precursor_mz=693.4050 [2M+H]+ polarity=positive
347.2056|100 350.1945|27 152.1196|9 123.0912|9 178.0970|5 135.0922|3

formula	C16H25F3N4O
fragments	347.2056 C16H26F3N4O+; 178.0970 C9H12N3O+; 135.0922 C8H11N2+; 123.0912 C7H11N2+
smiles	Cn1cc(C2CCN(C(=O)NC(CC(C)(C)C)C(F)(F)F)C2)cn1
name	3-(1-methyl-1H-pyrazol-4-yl)-N-(1,1,1-trifluoro-4,4-dimethylpentan-2-yl)pyrrolidine-1-carboxamide
instrument	Bruker timsTOF Pro 2
collision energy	20/40/60 eV combined
ccs	262.5
